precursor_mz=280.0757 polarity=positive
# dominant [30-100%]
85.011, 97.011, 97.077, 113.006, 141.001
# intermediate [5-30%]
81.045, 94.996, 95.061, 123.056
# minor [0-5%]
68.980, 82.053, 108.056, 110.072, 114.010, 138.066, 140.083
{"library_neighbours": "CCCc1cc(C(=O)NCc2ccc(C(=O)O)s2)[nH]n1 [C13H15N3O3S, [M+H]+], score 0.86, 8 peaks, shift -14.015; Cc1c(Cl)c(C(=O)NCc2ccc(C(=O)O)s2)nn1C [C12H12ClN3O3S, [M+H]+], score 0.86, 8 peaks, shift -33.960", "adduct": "[M+H]+", "neutral_mass": "279.0678", "formula": "C12H13N3O3S", "fragments": "141.001 C6H5O2S+, 123.056 C6H7N2O+, 113.006 C5H5OS+, 97.077 C5H9N2+, 97.011 C5H5S+, 94.996 C5H3S+, 85.011 C4H5S+, 81.045 C4H5N2+", "rdbe": "8", "smiles": "Cc1cc(C(=O)NCc2ccc(C(=O)O)s2)n(C)n1", "instrument": "Bruker timsTOF Pro 2", "collision_energy": "60 eV", "ccs": "170.2"}
